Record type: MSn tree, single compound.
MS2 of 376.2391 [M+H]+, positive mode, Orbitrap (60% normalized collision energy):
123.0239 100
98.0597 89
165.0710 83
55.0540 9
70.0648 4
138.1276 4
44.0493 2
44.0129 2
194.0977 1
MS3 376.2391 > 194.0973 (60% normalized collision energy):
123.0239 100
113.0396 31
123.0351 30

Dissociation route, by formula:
C21H31FN3O2+ -(C10H18N2O)-> C11H13FNO+
1. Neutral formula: C21H30FN3O2
2. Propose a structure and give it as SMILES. NC(=O)C1(N2CCCCC2)CCN(CCCC(=O)c2ccc(F)cc2)CC1
3. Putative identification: Pipamperone
